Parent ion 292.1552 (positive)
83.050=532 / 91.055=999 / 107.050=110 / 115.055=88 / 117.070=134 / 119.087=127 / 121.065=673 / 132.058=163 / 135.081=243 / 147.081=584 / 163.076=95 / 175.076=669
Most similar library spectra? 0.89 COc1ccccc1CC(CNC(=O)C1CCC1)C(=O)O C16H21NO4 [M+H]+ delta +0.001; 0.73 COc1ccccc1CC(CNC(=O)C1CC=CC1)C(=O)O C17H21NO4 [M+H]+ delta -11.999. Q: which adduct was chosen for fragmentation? [M+H]+. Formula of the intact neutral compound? C16H21NO4. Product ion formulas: 175.076 C11H11O2+, 121.065 C8H9O+, 91.055 C7H7+. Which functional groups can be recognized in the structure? carboxylic acid, amide, methoxy, benzene ring. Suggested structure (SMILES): O=C(O)C(CNC(=O)C1CC1C)Cc1ccccc1OC. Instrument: Bruker timsTOF Pro 2. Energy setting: 40 eV. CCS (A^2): 164.9.
